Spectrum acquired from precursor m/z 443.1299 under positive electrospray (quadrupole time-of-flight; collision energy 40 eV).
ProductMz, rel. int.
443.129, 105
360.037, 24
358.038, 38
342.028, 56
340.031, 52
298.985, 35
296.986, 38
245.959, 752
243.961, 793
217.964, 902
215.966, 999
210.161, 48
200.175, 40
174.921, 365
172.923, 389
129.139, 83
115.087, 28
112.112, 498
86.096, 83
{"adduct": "[M+H]+", "neutral_mass": "442.1216", "precursor_ion": "C18H28BrN4O4+", "fragments": "340.031 C13H15BrN3O3+; 243.961 C8H7BrNO3+; 215.966 C7H7BrNO2+; 210.161 C11H20N3O+; 172.923 C5H2BrO2+; 129.139 C7H17N2+; 112.112 C7H14N+; 86.096 C5H12N+", "formula": "C18H27BrN4O4", "rdbe": "7", "groups": "amide; tertiary amine; piperidine; furan; aryl bromide", "smiles": "CC(NC(=O)CN(C)C(=O)c1ccc(Br)o1)C(=O)NCCN1CCCCC1", "name": "(2R)-2-{2-[1-(5-bromofuran-2-yl)-N-methylformamido]acetamido}-N-[2-(piperidin-1-yl)ethyl]propanamide"}
